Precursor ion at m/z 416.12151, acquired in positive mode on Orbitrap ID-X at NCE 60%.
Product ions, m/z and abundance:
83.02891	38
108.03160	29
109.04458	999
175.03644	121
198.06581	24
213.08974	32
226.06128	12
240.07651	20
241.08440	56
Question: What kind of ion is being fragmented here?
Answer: [M+H]+
Question: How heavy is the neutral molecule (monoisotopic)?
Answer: 415.1144
Question: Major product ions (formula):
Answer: 175.03644 C8H6F3O+
Question: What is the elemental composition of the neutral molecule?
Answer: C21H16F3N3O3
Question: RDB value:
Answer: 14
Question: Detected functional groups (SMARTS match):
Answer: methoxy, benzene ring, pyrazole, trifluoromethyl
Question: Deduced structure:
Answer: COc1cccc(-c2cc3c(=O)n(Cc4ccccc4OC(F)(F)F)ccn3n2)c1
Question: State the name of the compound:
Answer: 2-(3-methoxyphenyl)-5-{[2-(trifluoromethoxy)phenyl]methyl}-4H,5H-pyrazolo[1,5-a]pyrazin-4-one
